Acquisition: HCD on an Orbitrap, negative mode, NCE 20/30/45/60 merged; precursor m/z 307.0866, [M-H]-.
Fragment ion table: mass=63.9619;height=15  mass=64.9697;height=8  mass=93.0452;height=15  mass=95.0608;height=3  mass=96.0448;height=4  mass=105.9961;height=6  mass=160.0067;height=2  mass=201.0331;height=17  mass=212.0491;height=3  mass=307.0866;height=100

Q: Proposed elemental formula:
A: C13H16N4O3S
Q: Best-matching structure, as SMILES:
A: Cc1noc(C)c1S(=O)(=O)NC1CN(c2ccccn2)C1
